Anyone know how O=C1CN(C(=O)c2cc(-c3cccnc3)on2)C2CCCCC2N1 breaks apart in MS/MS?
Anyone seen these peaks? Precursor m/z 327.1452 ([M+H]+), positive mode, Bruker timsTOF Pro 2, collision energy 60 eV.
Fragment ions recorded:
<peaks>
#1 78.034|28
#2 79.042|24
#3 79.054|48
#4 81.070|83
#5 98.097|100
#6 101.034|14
#7 106.029|17
#8 147.056|36
</peaks>
